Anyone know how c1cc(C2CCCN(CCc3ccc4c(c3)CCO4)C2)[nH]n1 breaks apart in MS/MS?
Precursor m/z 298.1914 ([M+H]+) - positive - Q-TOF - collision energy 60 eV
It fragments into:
91.055,1.00 C7H7+
128.062,0.58 C10H8+
147.081,0.54 C10H11O+
107.050,0.43 C7H7O+
132.057,0.31
119.086,0.31 C9H11+
127.055,0.30 C10H7+
117.070,0.23 C9H9+
77.039,0.19 C6H5+
103.055,0.14 C8H7+
131.050,0.13 C9H7O+
104.062,0.12 C8H8+
79.055,0.11 C6H7+
115.054,0.09 C9H7+
93.070,0.04 C7H9+
145.065,0.04 C10H9O+
